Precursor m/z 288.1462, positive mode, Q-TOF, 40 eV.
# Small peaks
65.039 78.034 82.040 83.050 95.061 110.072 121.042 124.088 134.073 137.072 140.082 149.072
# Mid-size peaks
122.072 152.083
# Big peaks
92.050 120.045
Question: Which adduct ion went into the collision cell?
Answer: [M+H]+
Question: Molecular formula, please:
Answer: C14H17N5O2
Question: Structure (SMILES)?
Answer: Cc1ncccc1C(=O)NCC1CCOC1c1ncn[nH]1
Question: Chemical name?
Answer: 2-methyl-N-{[(2S,3S)-2-(1H-1,2,4-triazol-5-yl)oxolan-3-yl]methyl}pyridine-3-carboxamide
